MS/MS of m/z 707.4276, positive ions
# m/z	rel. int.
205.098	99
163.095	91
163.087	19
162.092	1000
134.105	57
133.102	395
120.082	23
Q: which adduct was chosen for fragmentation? [2M+H]+
Anyone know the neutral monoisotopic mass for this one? 353.2103
Candidate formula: C21H27N3O2
What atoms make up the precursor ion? C42H55N6O4+
Which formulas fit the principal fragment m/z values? 205.098 C11H13N2O2+, 162.092 C10H12NO+, 133.102 C10H13+
Structure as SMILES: CC(=O)Nc1cccc(C(C)NC(=O)NC(C)c2cc(C)ccc2C)c1
MS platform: Bruker timsTOF Pro 2
Which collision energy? 60 eV
Collision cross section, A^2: 263.3
